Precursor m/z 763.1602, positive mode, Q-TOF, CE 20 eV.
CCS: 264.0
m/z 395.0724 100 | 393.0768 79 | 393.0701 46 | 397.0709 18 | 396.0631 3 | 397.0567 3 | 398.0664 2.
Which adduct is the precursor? [2M+Na]+
Give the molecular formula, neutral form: C17H20Cl2N2O3
